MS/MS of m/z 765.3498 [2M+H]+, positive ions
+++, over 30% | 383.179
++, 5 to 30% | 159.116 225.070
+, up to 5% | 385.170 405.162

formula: C22H26N2O2S
fragments: 159.116 C12H15+
groups: amide, thioether, benzene ring
smiles: CC(=O)Nc1ccc(SCC(=O)NC(C)c2ccc3c(c2)CCCC3)cc1
instrument: Bruker timsTOF Pro 2
collision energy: 20 eV
ccs: 266.6
